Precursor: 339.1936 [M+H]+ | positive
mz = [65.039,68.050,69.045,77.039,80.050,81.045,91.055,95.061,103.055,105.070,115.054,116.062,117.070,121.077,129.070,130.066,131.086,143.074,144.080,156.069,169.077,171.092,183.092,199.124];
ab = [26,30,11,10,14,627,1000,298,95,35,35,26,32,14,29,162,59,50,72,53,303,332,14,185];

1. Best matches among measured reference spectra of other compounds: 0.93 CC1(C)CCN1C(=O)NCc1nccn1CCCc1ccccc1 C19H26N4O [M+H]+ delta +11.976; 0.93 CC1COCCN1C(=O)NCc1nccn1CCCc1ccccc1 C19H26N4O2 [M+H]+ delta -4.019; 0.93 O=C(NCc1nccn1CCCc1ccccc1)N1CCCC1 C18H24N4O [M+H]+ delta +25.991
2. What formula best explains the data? C18H22N6O
3. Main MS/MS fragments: 95.061 C5H7N2+; 91.055 C7H7+; 81.045 C4H5N2+
4. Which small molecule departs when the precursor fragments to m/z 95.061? C13H16N4O
5. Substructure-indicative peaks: 91.055 = benzyl/tropylium
6. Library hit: 1-{[1-(3-phenylpropyl)-1H-imidazol-2-yl]methyl}-3-[(1H-pyrazol-3-yl)methyl]urea
7. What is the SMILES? O=C(NCc1cc[nH]n1)NCc1nccn1CCCc1ccccc1
8. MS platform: Bruker timsTOF Pro 2
9. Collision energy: 60 eV
10. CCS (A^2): 179.6
